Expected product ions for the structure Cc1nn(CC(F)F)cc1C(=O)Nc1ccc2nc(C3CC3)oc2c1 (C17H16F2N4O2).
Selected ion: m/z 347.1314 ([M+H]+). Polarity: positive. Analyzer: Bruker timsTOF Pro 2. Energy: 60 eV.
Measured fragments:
abundant [> 30 %]	173.053
less abundant [5–30 %]	201.066, 175.087, 174.079, 159.056, 153.046, 145.077, 133.041, 122.048, 109.040, 106.029, 94.053, 81.034, 80.050
low abundance [≤ 5 %]	147.059, 134.048, 131.064, 130.066, 121.040
Ion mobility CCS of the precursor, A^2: 190.2
